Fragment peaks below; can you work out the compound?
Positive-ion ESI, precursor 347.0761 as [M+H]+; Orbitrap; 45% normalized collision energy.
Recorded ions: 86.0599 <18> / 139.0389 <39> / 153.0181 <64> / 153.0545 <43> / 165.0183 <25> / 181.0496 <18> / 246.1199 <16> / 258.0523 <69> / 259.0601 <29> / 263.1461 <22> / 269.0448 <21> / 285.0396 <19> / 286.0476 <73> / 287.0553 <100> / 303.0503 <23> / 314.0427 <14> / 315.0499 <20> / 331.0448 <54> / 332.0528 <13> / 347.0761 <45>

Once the [M+H]+ adduct is accounted for, M = 347.0761 - 1.0073 = 346.0688 Da.
Candidates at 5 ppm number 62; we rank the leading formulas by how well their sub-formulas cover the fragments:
C8H16F2N6O3S2 -1.5 ppm, 94%
C10H14N6O6S -2.1 ppm, 94%
C12H15ClN4O6 +2.3 ppm, 94%
C17H14O8 -0.1 ppm, 92%
Fragment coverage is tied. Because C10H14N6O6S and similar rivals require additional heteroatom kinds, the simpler C17H14O8 is chosen (-0.1 ppm; RDBE 11).
Annotated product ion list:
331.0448 C16H11O8+, loss of CH4
287.0553 C15H11O6+, loss of C2H4O2
286.0476 C15H10O6+, loss of C2H5O2
258.0523 C14H10O5+, loss of C3H5O3
153.0545 C8H9O3+, loss of C9H6O5
153.0181 C7H5O4+, loss of C10H10O4; flavonoid A-ring RDA ion (1,3A+)
139.0389 C7H7O3+, loss of C10H8O5
Which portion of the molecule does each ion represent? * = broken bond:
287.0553 *c1cc(-c2oc3cc(O)cc(O)c3c(=O)c2O)cc(*)c1O
286.0476 *c1cc(-c2oc3cc(O)cc(O)c3c(=O)c2O)cc(*)c1O
153.0545 *c1cc(OC)c(O)c(OC)c1
The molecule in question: Syringetin (C17H14O8), SMILES COc1cc(-c2oc3cc(O)cc(O)c3c(=O)c2O)cc(OC)c1O.
Isolated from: Pinus halepensis, Pinus brutia
